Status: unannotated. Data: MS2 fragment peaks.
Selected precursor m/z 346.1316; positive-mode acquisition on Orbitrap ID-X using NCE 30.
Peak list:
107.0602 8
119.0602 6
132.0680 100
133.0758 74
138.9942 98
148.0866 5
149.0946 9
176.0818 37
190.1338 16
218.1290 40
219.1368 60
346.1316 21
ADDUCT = [M+H]+
FORMULA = C18H20ClN3O2
GROUPS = amide, aniline nitrogen, benzene ring, pyridine, aryl chloride
NAME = 2-(4-chlorophenoxy)-2-methyl-N-[1-(pyridin-2-yl)azetidin-3-yl]propanamide
SMILES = CC(C)(Oc1ccc(Cl)cc1)C(=O)NC1CN(c2ccccn2)C1
